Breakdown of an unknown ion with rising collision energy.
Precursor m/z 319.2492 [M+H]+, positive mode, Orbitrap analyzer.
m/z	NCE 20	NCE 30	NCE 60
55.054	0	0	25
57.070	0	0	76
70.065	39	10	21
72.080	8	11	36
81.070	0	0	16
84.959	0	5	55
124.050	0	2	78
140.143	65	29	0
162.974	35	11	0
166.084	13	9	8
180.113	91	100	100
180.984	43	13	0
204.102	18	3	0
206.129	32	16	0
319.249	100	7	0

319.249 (C18H31N4O+) dominates at low energy and 180.113 (C9H14N3O+) at high energy.
{"fragments": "206.129 C11H16N3O+, 180.113 C9H14N3O+, 140.143 C9H18N+, 124.050 C5H6N3O+, 81.070 C6H9+, 72.080 C4H10N+, 70.065 C4H8N+, 57.070 C4H9+", "formula": "C18H30N4O", "smiles": "CC1CCN(C(=O)Nc2cc(C(C)(C)C)nn2C)CC12CCC2"}
